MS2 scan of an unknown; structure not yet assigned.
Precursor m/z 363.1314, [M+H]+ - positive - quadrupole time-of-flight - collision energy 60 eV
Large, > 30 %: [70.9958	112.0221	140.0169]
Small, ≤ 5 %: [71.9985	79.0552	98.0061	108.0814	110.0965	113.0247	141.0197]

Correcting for [M+H]+, the parent compound comes out at 363.1314 - 1.0073 = 362.1241 Da.
Of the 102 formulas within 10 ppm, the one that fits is C17H22N4OS2 (+1.7 ppm, RDBE 9).
Sub-formulas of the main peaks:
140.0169 C6H6NOS+, loss of C11H17N3S
112.0221 C5H6NS+, loss of C12H17N3OS
98.0061 C4H4NS+, loss of C13H19N3OS
Conclusion: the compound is Cc1nc(C)c(C(=O)N(Cc2nccs2)C2CC23CCNCC3)s1, formula C17H22N4OS2.
